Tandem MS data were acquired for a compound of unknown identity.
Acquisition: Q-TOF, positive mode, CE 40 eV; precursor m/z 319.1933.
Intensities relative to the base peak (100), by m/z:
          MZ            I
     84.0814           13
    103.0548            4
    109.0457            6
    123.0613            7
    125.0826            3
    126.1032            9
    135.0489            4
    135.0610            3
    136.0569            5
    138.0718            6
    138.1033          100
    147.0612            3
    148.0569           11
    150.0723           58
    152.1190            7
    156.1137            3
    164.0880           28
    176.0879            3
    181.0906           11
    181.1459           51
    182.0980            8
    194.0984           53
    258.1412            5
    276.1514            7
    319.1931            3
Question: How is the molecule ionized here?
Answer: [M+H]+
Question: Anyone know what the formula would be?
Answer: C17H23FN4O
Question: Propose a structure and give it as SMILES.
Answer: CC(C)(C)c1nc(CN2CCOC(c3cccc(F)c3)C2)n[nH]1
Question: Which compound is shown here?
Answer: 4-[(5-tert-butyl-1H-1,2,4-triazol-3-yl)methyl]-2-(3-fluorophenyl)morpholine
